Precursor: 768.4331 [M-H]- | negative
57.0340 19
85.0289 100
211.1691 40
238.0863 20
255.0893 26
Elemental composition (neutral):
C43H63NO11
Proposed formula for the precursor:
C43H62NO11-
Can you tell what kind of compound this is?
Milbemycins
Give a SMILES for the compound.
COC1CC(OC2C(C)=CCC3CC(CC4(CCC(C)C(C5CCCCC5)O4)O3)OC(=O)C3C=C(C)C(=NO)C4OCC(=CC=CC2C)C34O)OC(C)C1O
So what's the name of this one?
selamectin
Instrument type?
Orbitrap ID-X
Which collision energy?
stepped or merged NCE 20/30/60
